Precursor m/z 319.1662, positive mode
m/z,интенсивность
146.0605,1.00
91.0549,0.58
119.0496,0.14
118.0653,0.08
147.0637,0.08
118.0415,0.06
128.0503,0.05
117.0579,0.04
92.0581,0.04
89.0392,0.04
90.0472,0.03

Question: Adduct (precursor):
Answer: [M+H]+
Question: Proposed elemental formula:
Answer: C17H22N2O4
Question: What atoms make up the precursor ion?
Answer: C17H23N2O4+
Question: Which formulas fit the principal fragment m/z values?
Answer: 146.0605 C9H8NO+, 128.0503 C9H6N+, 119.0496 C8H7O+, 118.0653 C8H8N+, 118.0415 C8H6O+, 117.0579 C8H7N+, 91.0549 C7H7+, 89.0392 C7H5+
Question: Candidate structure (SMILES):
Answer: COCCC1COCCN1C(=O)CN1Cc2ccccc2C1=O
Question: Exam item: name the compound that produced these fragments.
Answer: 2-{2-[3-(2-methoxyethyl)morpholin-4-yl]-2-oxoethyl}-2,3-dihydro-1H-isoindol-1-one
Question: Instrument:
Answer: Bruker timsTOF Pro 2
Question: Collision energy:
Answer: 60 eV
